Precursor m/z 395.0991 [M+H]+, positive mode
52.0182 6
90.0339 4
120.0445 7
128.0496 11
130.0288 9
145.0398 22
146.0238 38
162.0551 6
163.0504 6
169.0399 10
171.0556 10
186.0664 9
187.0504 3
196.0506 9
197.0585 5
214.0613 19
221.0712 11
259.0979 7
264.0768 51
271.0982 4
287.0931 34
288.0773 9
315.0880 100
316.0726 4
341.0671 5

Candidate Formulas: C10H16F2N10OS2 (+0.1 ppm), C12H19F4N2O6P (+0.3 ppm), C19H14N4O6 (+1.2 ppm), C20H24ClO2PS (-1.2 ppm), C15H18F3N2O5P (+3.2 ppm); 95 CHNOPSFCl formulas within 5 ppm
Formula: C19H14N4O6
Smiles: O=C(O)c1cc(Nc2ccccc2C(=O)O)nc(Nc2ccccc2C(=O)O)n1
Instrument: Orbitrap ID-X
Collision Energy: 60% (normalized)
